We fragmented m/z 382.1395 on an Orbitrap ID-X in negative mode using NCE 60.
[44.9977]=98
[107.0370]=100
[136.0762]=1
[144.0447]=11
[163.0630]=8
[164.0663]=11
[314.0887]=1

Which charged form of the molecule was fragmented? [M+HCOO]-. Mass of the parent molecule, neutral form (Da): 337.1426. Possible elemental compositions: C14H19F4N3O2 (-0.1 ppm), C16H23ClF3NO (-2.2 ppm), C19H19N3O3 (-4.0 ppm); 25 CHNOPSFCl formulas within 5 ppm. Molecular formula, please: C19H19N3O3. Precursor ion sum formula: C20H20N3O5-. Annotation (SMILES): CCOc1ccc(NC(=O)NCc2ccnc(-c3ccco3)c2)cc1.
